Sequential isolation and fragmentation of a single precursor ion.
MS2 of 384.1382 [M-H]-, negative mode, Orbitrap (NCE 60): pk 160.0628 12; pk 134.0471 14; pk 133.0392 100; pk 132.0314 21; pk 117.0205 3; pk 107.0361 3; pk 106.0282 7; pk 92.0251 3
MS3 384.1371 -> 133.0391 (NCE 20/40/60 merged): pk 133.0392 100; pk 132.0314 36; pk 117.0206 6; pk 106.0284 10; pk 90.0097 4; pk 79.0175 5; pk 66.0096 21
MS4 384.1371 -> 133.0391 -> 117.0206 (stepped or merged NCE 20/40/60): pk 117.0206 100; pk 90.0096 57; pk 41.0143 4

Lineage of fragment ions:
C21H15FN7- -(C16H12FN2)-> C5H3N5- -(H2N)-> C5HN4-
formula	C21H16FN7
smiles	CC(Nc1ncnc2nc[nH]c12)c1cc2ccc(F)cc2nc1-c1ccccn1
